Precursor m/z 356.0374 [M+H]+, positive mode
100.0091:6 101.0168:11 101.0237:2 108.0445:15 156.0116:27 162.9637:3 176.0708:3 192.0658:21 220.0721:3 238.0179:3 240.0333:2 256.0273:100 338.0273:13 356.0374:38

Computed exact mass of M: 355.0297. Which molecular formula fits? C13H13N3O5S2. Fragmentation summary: 256.0273 C10H10NO5S+, 192.0658 C10H10NO3+, 156.0116 C6H6NO2S+. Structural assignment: C(CC(=O)O)C(=O)Nc1ccc(S(=O)(=O)Nc2nccs2)cc1. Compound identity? succinylsulfathiazole. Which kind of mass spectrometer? Orbitrap ID-X. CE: NCE 20.
